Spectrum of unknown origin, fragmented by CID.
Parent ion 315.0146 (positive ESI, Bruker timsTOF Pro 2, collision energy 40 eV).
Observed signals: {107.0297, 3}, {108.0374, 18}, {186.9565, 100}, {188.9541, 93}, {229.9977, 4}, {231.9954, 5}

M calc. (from [M+H-NH3]+): 315.0146 + 16.0193 = 331.0339 Da
Allowing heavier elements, C12H15BrFN3O2 fits at +2.1 ppm (RDBE 6).
Product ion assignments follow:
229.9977 C9H10BrFN+, loss of C3H3NO2
186.9565 C7H5BrF+, loss of C5H8N2O2
108.0374 C7H5F+, loss of C5H8BrN2O2
107.0297 C7H4F+, loss of C5H9BrN2O2
Which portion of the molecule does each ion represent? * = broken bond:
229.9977 *CN(C)Cc1cc(Br)ccc1F
186.9565 *Cc1cc(Br)ccc1F
108.0374 *Cc1cc(*)ccc1F
107.0297 *Cc1cc(*)ccc1F
The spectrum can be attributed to (3-{[(5-bromo-2-fluorophenyl)methyl](methyl)amino}propanoyl)urea, C12H15BrFN3O2, N(C(N)=O)C(=O)CCN(C)Cc1cc(Br)ccc1F.
